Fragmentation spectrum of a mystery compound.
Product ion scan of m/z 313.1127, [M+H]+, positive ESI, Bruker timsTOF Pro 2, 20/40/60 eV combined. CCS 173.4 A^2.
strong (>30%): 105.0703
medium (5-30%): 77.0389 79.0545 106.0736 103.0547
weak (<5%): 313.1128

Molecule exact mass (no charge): 312.1045. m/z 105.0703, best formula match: C8H9+. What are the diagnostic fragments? 77.0389 = phenyl. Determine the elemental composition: C16H16N4OS. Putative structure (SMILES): Cc1cccc(CS(=O)Cc2nnnn2-c2ccccc2)c1. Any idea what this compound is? 5-{[(3-methylphenyl)methanesulfinyl]methyl}-1-phenyl-1H-1,2,3,4-tetrazole.
